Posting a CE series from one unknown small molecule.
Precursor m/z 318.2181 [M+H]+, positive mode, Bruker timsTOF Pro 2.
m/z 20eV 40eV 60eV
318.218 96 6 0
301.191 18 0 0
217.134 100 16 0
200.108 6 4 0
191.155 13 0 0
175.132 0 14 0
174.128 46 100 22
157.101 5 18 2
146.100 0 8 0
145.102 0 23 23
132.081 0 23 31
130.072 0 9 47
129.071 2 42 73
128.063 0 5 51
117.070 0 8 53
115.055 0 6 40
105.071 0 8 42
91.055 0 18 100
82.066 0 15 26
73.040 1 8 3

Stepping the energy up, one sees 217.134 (C13H17N2O+) lose its lead to 91.055 (C7H7+).
Question: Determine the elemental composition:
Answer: C18H27N3O2
Question: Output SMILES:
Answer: NCC1(c2ccccc2)CCN(C(=O)NC2CCCOC2)CC1
